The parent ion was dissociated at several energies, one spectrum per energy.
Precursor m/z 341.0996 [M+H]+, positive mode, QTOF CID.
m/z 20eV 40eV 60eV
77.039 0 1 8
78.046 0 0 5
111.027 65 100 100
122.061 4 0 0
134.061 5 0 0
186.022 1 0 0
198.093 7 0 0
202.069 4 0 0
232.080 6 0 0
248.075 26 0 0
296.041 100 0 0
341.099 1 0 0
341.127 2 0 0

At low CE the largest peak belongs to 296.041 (C13H14NO3S2+); by high CE, 111.027 (C6H7S+) is largest.
Identify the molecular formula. C15H20N2O3S2
Elucidated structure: COc1cc(NCc2ccc(C)s2)ccc1S(=O)(=O)N(C)C
